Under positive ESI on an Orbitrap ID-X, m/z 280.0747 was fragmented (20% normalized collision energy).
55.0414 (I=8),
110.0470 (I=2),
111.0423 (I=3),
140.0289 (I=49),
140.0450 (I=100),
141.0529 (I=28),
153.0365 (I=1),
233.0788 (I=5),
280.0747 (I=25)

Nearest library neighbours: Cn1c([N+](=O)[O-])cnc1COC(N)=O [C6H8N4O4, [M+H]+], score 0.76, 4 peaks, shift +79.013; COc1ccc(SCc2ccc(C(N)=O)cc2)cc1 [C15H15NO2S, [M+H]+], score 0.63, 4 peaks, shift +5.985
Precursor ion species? [M+H]+
Candidate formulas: C12H13N3O3S (-1.2 ppm), C6H12F3N3O6 (-1.4 ppm), C13H6FN7 (+2.0 ppm), C13H14NO4P (+4.9 ppm); 22 CHNOPSFCl formulas within 5 ppm
Identify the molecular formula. C12H13N3O3S
Precursor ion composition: C12H14N3O3S+
What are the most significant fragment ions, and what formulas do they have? 233.0788 C11H11N3O3+; 141.0529 C5H7N3O2+; 140.0450 C5H6N3O2+; 140.0289 C7H8OS+; 111.0423 C4H5N3O+
rdbe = 8
Likely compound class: Azoles / Imidazoles
Resolved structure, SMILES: [N+](=O)([O-])c1cnc(COc2ccc(SC)cc2)n1C
Any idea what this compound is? Fexinidazole
